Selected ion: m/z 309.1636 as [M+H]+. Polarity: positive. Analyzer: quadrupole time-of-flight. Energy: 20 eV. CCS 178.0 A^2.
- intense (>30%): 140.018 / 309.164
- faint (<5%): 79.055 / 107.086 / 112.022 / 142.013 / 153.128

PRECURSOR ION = C16H25N2O2S+
FORMULA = C16H24N2O2S
SMILES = CCOC1CC(NC(=O)CCc2cscn2)C12CCCC2
